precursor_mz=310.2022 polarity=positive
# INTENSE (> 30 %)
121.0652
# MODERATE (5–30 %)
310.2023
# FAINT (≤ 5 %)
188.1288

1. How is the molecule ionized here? [M+H]+
2. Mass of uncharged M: 309.1940
3. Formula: C17H27NO4
4. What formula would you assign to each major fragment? 121.0652 C8H9O+
5. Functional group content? alcohol, methoxy, tertiary amine, benzene ring, morpholine
6. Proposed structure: COc1ccc(COCC(O)CN2CC(C)OCC2C)cc1
7. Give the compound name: 1-(2,5-dimethylmorpholin-4-yl)-3-[(4-methoxyphenyl)methoxy]propan-2-ol
8. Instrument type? Bruker timsTOF Pro 2
9. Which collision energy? 20 eV
10. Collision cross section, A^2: 169.2
